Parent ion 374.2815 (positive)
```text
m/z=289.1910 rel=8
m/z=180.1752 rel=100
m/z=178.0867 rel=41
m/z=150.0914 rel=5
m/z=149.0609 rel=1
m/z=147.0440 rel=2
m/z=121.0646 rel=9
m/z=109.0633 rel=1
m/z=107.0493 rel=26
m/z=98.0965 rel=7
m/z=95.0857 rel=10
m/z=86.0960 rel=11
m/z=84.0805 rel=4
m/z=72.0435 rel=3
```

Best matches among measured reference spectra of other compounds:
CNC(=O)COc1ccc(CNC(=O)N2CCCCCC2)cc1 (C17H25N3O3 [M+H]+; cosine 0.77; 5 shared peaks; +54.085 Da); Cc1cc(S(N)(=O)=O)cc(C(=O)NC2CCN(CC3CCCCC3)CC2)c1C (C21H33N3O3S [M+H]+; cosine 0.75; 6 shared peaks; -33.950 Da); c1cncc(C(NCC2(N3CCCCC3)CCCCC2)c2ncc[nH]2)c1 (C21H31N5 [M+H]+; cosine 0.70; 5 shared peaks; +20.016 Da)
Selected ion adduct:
[M+H]+
Candidate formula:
C22H35N3O2
Annotated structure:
CNC(=O)COc1ccccc1CNCC1(N2CCCCC2)CCCCC1
Instrument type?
Bruker timsTOF Pro 2
Which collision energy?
40 eV
CCS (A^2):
189.4
